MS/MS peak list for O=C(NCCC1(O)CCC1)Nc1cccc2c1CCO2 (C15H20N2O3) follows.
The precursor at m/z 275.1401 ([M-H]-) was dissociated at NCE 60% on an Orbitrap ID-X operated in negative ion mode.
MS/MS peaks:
strong (>30%): 41.9981 [CNO-] 134.0605 [C8H8NO-]
medium (5-30%): 66.0344 [C4H4N-] 67.0183 [C4H3O-] 132.0448
weak (<5%): 58.0293 [C2H4NO-] 91.0547 [C7H7-]
